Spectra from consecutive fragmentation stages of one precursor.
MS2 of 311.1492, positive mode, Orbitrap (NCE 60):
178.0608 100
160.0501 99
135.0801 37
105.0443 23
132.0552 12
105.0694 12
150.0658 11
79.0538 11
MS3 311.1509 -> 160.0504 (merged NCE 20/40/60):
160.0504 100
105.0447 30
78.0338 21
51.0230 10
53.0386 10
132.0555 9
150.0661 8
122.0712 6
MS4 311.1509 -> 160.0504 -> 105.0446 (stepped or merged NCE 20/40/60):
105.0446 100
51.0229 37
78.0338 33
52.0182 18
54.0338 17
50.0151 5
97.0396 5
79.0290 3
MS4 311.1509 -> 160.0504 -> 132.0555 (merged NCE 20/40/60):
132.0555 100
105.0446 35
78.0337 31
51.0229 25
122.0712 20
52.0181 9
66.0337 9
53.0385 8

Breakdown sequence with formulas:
C17H19N4O2+ -(C9H13NO)-> C8H6N3O+ -(C2HNO)-> C6H5N2+
C17H19N4O2+ -(C9H13NO)-> C8H6N3O+ -(CO)-> C7H6N3+
ADDUCT: [M+H]+
FORMULA: C17H18N4O2
SMILES: COc1cc(C)cc(CNC(=O)c2cnn3ccc(C)nc23)c1
